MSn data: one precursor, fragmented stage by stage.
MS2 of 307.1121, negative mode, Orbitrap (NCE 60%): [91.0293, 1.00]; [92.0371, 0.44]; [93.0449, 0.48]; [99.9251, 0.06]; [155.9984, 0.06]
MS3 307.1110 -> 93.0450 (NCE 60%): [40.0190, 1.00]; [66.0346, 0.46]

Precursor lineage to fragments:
C15H19N2O3S- -(C10H14O3S)-> C5H5N2-
Adduct	[M-H]-
Formula	C15H20N2O3S
Smiles	CC1(C)C2CCC1(CS(=O)(=O)Nc1ccccn1)C(=O)C2
